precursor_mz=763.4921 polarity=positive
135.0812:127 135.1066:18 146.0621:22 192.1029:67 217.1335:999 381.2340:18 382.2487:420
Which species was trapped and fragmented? [2M+H]+
Neutral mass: 381.2416
Determine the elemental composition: C23H31N3O2
Calculated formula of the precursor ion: C46H63N6O4+
Rings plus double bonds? 10
In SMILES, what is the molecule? N1(c2ccc(C(=O)N(C)CCc3ccccc3OC)cc2)CCN(CC)CC1
Instrument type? Bruker timsTOF Pro 2
Collision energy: 60 eV
Collision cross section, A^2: 279.5
